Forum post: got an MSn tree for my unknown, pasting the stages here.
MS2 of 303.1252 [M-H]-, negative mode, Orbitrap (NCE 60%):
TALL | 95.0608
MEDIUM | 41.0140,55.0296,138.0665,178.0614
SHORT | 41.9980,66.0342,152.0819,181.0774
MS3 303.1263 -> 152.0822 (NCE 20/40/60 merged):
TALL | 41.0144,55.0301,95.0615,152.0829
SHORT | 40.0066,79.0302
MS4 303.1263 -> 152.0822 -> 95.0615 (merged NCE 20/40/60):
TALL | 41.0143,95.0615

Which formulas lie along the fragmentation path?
C15H16FN4O2- -(C8H6FNO)-> C7H10N3O- -(C2H3NO)-> C5H7N2-
FORMULA	C15H17FN4O2
SMILES	Cc1nc(N)n(CC(=O)NCc2ccc(F)cc2)c(=O)c1C
